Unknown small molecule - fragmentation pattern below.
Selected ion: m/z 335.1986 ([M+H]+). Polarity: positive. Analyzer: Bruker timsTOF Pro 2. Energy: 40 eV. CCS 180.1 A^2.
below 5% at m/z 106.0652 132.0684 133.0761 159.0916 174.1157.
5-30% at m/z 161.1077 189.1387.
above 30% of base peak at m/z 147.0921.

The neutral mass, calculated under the [M+H]+ assumption, is 335.1986 - 1.0073 = 334.1913 Da.
There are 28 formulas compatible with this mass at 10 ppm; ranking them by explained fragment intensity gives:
C19H22N6 +2.2 ppm, 100%
C18H27ClN4 -3.3 ppm, 100%
C18H26N2O4 +6.2 ppm, 100%
Tie-break: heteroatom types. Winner C19H22N6 (+2.2 ppm, RDBE 12); runner-up C18H27ClN4 needs more element kinds.
Going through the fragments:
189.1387 C12H17N2+, loss of C7H6N4
161.1077 C10H13N2+, loss of C9H10N4
147.0921 C9H11N2+, loss of C10H12N4
Which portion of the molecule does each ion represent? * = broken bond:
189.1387 *CN1c2ccccc2N(C)CCC1C
What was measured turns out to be CC1CCN(C)c2ccccc2N1Cc1nnnn1-c1ccccc1, i.e. C19H22N6.
